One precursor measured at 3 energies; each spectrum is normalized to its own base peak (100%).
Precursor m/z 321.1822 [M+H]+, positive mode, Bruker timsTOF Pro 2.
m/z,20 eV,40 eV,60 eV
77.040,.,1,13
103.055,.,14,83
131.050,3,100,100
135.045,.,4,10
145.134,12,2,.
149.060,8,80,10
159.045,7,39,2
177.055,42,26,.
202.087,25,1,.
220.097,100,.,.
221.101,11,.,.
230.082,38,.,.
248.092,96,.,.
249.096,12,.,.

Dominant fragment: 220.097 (C12H14NO3+) at low energy, 131.050 (C9H7O+) at high energy.
{"fragments": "248.092 C13H14NO4+; 230.082 C13H12NO3+; 220.097 C12H14NO3+; 202.087 C12H12NO2+; 177.055 C10H9O3+; 159.045 C10H7O2+; 149.060 C9H9O2+; 145.134 C7H17N2O+", "formula": "C17H24N2O4", "smiles": "CC(NC(=O)CCc1ccccc1C(=O)O)C(=O)NC(C)(C)C", "name": "2-(2-{[1-(tert-butylcarbamoyl)ethyl]carbamoyl}ethyl)benzoic acid"}
